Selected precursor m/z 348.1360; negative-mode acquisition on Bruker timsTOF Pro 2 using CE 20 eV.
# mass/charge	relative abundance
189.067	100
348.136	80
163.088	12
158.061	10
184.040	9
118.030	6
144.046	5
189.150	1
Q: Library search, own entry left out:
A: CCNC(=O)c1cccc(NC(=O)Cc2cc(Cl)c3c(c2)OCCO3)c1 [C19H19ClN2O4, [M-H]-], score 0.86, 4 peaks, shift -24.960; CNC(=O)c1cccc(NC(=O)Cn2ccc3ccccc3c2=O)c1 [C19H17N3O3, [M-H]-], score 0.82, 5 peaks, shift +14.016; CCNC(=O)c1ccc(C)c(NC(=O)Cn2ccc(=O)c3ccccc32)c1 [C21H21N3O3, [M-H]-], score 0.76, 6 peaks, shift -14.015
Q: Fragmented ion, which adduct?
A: [M-H]-
Q: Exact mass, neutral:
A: 349.1426
Q: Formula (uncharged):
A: C20H19N3O3
Q: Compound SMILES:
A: CCNC(=O)c1cccc(NC(=O)Cn2c(=O)ccc3ccccc32)c1
